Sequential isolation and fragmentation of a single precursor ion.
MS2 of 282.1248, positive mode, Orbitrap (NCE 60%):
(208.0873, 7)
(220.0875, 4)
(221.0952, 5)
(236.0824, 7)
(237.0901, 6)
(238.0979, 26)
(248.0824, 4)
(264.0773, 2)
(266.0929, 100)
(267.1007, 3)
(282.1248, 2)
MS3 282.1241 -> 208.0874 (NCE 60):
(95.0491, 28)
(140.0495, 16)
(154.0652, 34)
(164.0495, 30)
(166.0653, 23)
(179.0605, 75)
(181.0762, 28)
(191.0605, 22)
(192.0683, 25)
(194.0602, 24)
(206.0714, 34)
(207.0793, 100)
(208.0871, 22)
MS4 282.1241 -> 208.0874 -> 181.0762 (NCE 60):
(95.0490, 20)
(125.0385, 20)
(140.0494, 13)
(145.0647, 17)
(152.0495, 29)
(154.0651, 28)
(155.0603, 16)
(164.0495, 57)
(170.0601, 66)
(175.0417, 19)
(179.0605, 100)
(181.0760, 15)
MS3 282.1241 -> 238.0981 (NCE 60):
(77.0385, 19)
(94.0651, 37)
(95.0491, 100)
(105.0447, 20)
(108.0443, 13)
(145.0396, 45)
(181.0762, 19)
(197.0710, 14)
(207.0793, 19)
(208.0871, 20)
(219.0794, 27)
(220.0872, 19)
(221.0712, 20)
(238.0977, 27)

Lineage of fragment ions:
C16H16N3O2+ -(C3H6O2)-> C13H10N3+ -(CHN)-> C12H9N2+
C16H16N3O2+ -(C2H4O)-> C14H12N3O+
adduct	[M+H]+
formula	C16H15N3O2
smiles	COc1cc2ncnc(Nc3ccccc3)c2cc1OC
